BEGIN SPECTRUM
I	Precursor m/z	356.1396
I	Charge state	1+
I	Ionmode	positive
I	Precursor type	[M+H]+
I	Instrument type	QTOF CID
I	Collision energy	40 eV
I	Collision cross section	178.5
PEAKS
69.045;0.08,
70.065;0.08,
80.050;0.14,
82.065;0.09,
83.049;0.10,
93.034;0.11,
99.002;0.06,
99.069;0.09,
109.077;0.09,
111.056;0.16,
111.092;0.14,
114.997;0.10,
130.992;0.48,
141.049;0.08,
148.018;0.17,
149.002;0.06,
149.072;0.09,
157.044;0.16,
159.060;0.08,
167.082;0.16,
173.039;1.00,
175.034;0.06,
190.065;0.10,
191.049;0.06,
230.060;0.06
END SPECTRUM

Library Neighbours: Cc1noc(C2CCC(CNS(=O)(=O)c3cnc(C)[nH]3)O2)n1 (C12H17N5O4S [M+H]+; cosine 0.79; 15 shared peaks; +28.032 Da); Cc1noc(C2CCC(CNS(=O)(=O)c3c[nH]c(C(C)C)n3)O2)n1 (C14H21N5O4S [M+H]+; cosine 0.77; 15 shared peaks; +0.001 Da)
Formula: C14H21N5O4S
Fragments: 167.082 C8H11N2O2+, 157.044 C6H9N2OS+, 130.992 C3H3N2O2S+, 111.092 C6H11N2+, 111.056 C5H7N2O+
Smiles: Cc1noc(C2CCC(CNS(=O)(=O)c3cn(C(C)C)cn3)O2)n1
Name: N-{[(2R,5S)-5-(3-methyl-1,2,4-oxadiazol-5-yl)oxolan-2-yl]methyl}-1-(propan-2-yl)-1H-imidazole-4-sulfonamide
